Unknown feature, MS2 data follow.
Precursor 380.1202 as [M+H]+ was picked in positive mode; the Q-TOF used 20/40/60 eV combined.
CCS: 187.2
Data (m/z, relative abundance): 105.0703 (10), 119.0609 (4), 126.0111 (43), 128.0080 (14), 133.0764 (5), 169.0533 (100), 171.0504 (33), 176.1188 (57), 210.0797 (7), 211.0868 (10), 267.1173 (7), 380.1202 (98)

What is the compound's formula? C18H22ClN3O2S. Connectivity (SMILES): Cc1ccc(S(=O)(=O)N2CCN(Cc3ccncc3Cl)CC2)c(C)c1.
